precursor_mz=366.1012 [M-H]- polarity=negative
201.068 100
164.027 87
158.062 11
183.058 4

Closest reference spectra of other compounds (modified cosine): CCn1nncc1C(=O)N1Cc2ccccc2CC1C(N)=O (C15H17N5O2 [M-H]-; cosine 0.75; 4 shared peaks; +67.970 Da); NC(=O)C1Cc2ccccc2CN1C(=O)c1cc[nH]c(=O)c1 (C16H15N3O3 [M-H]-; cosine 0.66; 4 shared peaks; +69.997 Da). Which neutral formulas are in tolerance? C20H18ClN3O2 (-0.8 ppm), C11H20F3NO9 (-1.5 ppm), C21H13N5O2 (+4.2 ppm), C14H20ClF2N3O4 (-7.0 ppm), C17H22ClN3O2S (-9.9 ppm); 104 CHNOPSFCl formulas within 10 ppm. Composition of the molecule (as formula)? C20H18ClN3O2. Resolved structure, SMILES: Cn1c(C(=O)N2Cc3ccccc3CC2C(N)=O)c(Cl)c2ccccc21. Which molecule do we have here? (3S)-2-(3-chloro-1-methyl-1H-indole-2-carbonyl)-1,2,3,4-tetrahydroisoquinoline-3-carboxamide. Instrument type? Bruker timsTOF Pro 2. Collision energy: 20/40/60 eV combined. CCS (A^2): 186.6.
